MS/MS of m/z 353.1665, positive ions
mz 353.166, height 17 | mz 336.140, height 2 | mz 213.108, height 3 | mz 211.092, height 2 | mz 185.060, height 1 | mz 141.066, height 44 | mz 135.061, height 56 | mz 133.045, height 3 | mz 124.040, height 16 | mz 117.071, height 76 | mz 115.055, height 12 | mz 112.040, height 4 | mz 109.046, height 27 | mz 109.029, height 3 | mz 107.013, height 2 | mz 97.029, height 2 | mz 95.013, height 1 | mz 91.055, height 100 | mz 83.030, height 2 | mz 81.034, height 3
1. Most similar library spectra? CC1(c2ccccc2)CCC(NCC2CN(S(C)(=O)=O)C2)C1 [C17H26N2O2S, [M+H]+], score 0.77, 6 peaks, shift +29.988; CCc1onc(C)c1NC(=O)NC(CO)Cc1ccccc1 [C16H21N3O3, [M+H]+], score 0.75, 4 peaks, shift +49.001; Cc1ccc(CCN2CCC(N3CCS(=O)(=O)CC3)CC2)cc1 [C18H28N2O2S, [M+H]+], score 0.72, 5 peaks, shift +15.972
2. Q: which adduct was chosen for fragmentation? [M+H]+
3. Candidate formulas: C21H21FN2O2 (+1.5 ppm), C11H22F2N8OS (-3.7 ppm), C16H24N4O3S (+6.6 ppm), C8H23F3N8O2S (-7.0 ppm), C26H21F (-10.0 ppm); 59 CHNOPSFCl formulas within 10 ppm
4. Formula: C21H21FN2O2
5. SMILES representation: NCc1cc(C(=O)NC(CCc2cccc(F)c2)c2ccccc2)co1
6. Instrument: Bruker timsTOF Pro 2
7. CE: stepped 20/40/60 eV
8. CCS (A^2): 180.0
